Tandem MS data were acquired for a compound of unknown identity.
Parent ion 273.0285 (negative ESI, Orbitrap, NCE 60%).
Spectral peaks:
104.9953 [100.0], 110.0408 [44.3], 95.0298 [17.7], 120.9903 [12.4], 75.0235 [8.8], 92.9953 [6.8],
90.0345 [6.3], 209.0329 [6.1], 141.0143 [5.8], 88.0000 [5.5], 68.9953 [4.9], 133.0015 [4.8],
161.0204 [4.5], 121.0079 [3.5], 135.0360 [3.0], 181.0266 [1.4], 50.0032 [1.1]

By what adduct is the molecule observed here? [M-H]-
Exact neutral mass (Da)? 274.0365
Neutral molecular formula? C11H6F4N2O2
Structure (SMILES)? O=C(O)c1cnn(-c2ccccc2F)c1C(F)(F)F
